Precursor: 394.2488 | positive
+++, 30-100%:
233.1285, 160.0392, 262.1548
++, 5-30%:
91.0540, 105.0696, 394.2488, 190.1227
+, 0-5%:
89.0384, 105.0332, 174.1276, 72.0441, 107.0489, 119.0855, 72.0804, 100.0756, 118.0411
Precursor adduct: [M+H]+
Formula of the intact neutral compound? C24H31N3O2
Structural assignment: CCN(CC)C(=O)c1ccc(CNC(=O)N2CC(C)(C)C2c2ccccc2)cc1
Which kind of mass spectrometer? Orbitrap ID-X
Collision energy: stepped or merged NCE 15/20/30/60
